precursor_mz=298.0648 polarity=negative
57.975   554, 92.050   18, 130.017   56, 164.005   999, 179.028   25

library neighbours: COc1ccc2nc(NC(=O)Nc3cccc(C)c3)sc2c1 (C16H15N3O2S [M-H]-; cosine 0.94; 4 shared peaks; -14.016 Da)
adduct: [M-H]-
candidate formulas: C12H11F2N3O4 (+1.1 ppm), C10H13F4N3OS (+1.8 ppm), C17H14ClNO2 (+2.6 ppm), C15H13N3O2S (-2.6 ppm), C15H10FN3O3 (+4.9 ppm); 25 CHNOPSFCl formulas within 5 ppm
formula: C15H13N3O2S
precursor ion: C15H12N3O2S-
rdbe: 11
class: N-phenylureas
smiles: COc1ccc2nc(NC(=O)Nc3ccccc3)sc2c1
name: Frentizole
instrument: Orbitrap ID-X
collision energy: NCE 60%
